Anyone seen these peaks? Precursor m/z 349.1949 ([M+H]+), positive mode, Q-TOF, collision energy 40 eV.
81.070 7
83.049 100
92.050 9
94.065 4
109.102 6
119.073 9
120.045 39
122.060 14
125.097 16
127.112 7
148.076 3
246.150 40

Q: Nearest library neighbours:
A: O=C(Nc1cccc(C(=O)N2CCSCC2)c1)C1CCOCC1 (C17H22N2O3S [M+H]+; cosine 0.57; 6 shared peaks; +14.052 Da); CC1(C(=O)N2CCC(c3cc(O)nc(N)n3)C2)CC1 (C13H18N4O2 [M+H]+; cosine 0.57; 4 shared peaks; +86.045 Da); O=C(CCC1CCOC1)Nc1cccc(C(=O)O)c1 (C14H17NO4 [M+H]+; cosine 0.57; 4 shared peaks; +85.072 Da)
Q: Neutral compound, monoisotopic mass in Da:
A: 348.1871
Q: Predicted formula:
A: C19H28N2O2S
Q: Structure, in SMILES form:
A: CC(CC1CCOCC1)Nc1cccc(C(=O)N2CCSCC2)c1
Q: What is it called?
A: N-[1-(oxan-4-yl)propan-2-yl]-3-(thiomorpholine-4-carbonyl)aniline
